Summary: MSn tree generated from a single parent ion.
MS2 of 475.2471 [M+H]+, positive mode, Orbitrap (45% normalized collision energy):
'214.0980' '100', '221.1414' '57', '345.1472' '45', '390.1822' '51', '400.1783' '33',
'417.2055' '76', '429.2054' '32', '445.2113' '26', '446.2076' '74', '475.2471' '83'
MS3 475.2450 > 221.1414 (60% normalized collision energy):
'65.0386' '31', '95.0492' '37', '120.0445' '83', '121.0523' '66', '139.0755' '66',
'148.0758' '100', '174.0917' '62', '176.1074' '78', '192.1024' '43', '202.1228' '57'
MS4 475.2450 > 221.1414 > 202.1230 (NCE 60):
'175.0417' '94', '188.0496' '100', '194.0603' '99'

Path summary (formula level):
C26H31N6O3+ -(C13H12N5O)-> C13H19NO2+ -(H3O)-> C13H16NO+
What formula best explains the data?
C26H30N6O3
Chemical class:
Organoheterocyclic compounds > Piperidines > Phenylpiperidines
Q: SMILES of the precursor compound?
CCOc1cc(N2CCC(O)CC2)ccc1Nc1ncc2c(n1)N(C)c1ccccc1C(=O)N2C
Proposed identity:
XMD8-92
